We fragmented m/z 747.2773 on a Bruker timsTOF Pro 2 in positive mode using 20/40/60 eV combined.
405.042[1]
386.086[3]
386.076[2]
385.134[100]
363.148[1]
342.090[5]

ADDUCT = [2M+Na]+
FORMULA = C19H20F2N2O3
RDBE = 10
